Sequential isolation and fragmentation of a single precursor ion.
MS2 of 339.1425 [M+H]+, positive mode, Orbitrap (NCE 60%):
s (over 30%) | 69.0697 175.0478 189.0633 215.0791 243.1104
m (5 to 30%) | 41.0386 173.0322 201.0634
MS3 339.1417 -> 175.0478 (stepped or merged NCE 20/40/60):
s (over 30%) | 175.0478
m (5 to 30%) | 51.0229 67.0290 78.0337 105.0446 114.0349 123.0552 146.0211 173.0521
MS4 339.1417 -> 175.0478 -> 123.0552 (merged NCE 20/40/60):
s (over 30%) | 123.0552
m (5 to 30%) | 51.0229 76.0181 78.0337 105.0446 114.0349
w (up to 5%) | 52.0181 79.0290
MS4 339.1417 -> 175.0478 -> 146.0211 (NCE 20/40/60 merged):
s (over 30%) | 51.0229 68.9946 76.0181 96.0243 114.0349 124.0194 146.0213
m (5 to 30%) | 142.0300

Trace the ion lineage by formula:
C16H18F3N4O+ -(C9H12N2O)-> C7H6F3N2+ -(CH3N)-> C6H3F3N+
1. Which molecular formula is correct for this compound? C16H17F3N4O
2. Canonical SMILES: c1(C(F)(F)F)cc(N2CCC(COc3cnccn3)CC2)ccn1
